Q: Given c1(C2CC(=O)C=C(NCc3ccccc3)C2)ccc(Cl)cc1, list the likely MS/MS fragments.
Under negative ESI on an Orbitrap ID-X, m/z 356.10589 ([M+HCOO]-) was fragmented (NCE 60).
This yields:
dominant (>30%): 44.99783 | intermediate (5-30%): 310.10037 [C19H17ClNO-]; 65.99816 [C3NO-]; 179.02669 [C10H8ClO-]; 164.00316 [C9H5ClO-]; 205.04215 [C12H10ClO-]; 198.09213 [C13H12NO-]; 93.03424 [C6H5O-]
